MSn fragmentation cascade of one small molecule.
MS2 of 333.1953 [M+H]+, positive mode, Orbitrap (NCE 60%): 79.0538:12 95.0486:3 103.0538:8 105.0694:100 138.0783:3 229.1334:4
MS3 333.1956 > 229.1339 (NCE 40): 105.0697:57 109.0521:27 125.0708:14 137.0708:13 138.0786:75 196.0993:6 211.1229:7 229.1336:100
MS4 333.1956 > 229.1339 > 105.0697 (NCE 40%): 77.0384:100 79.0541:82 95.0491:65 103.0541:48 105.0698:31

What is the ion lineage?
C22H25N2O+ -(C8H8)-> C14H17N2O+ -(C6H8N2O)-> C8H9+
- Give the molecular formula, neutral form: C22H24N2O
- Resolved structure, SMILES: Cc1cc(NCCc2ccccc2)cc(=O)n1CCc1ccccc1
